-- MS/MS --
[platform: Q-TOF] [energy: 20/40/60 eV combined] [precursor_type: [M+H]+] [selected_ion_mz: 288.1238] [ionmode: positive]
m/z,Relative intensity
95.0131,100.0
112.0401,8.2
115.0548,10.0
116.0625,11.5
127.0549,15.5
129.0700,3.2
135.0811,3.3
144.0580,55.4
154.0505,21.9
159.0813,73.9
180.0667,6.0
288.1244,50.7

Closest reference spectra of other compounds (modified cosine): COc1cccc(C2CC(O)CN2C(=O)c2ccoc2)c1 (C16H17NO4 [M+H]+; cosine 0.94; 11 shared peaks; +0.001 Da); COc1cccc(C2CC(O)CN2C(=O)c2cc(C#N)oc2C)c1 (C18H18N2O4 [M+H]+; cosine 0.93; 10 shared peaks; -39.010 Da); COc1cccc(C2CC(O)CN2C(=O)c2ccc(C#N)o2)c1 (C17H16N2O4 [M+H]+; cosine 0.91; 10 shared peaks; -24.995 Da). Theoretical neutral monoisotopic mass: 287.1158. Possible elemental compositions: C17H13N5 (-2.0 ppm), C16H17NO4 (+2.7 ppm), C7H22N5O3PS (-5.5 ppm), C6H19Cl2N9 (+8.6 ppm), C7H16F3N7S (+8.8 ppm); 30 CHNOPSFCl formulas within 10 ppm. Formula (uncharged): C16H17NO4. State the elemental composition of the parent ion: C16H18NO4+. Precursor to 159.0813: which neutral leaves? C5H7NO3. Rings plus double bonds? 9. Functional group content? amide; alcohol; methoxy; benzene ring; pyrrolidine; furan. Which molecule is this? 1-(furan-2-carbonyl)-5-(3-methoxyphenyl)pyrrolidin-3-ol. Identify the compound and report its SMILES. C1C(O)CN(C(=O)c2ccco2)C1c1cccc(OC)c1.
